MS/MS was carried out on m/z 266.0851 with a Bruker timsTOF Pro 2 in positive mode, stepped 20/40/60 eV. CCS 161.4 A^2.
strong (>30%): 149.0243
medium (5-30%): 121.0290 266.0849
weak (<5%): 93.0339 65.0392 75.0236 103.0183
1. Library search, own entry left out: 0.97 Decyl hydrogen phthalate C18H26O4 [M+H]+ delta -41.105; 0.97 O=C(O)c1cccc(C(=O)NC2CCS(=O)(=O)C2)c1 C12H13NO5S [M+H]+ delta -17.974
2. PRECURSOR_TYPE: [M+H]+
3. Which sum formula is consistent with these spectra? C13H15NO3S
4. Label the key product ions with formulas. 149.0243 C8H5O3+, 121.0290 C7H5O2+, 93.0339 C6H5O+, 65.0392 C5H5+
5. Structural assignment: c1cc(C(=O)O)ccc1C(=O)N1CCCSCC1
